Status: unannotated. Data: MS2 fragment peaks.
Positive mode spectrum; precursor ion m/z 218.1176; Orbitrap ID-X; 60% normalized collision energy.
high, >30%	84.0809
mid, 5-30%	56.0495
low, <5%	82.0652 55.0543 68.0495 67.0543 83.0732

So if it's [M+H]+, the molecule itself is 218.1176 - 1.0073 = 217.1103 Da.
Elemental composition C13H15NO2 (+0.2 ppm, RDBE 7), picked from 3 formulas within 5 ppm.
The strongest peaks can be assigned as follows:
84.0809 C5H10N+, loss of C8H6O2; tetrahydropyridinium (piperidine type)
82.0652 C5H8N+, loss of C8H8O2
56.0495 C3H6N+, loss of C10H10O2
Assign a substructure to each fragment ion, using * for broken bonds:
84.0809 *C1CCCCN1*
82.0652 *C1CCCCN1*
Identity: Securinine, C13H15NO2, structure C12=CC(=O)OC13CC(C=C2)N1CCCCC13.
